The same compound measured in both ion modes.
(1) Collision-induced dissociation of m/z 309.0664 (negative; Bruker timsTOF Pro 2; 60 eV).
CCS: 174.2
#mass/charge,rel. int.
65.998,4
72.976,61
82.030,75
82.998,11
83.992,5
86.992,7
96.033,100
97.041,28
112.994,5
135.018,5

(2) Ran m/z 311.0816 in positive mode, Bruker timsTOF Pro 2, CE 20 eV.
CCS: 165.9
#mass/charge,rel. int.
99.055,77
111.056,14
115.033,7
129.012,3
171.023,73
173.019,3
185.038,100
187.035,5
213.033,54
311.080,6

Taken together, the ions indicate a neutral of 310.0737 from 309.0664 as [M-H]-; 310.0743 from 311.0816 as [M+H]+.
- Molecular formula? C12H14N4O4S
- Determine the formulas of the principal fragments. from the [M+H]+ precursor, 213.033 C8H9N2O3S+, 185.038 C7H9N2O2S+, 171.023 C6H7N2O2S+, 111.056 C5H7N2O+, 99.055 C4H7N2O+
- Propose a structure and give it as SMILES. Cc1cc(NC(=O)CSCC(=O)Nc2cc(C)on2)no1
